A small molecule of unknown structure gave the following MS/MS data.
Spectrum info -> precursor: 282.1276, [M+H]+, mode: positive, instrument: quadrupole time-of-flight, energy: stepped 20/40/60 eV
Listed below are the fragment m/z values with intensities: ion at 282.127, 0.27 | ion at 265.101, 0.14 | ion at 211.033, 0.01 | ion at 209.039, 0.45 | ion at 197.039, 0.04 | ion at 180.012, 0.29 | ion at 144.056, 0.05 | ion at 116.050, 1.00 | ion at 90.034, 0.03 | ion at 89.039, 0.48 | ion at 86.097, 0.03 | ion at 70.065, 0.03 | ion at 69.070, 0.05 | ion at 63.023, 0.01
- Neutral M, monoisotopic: 281.1198
- Write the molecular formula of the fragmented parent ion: C13H20N3O2S+
- m/z 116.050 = C8H6N+
- State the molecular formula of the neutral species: C13H19N3O2S
- Count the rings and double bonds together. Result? 6
- SMILES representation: CCCC(N)CNS(=O)(=O)c1cc(C#N)ccc1C
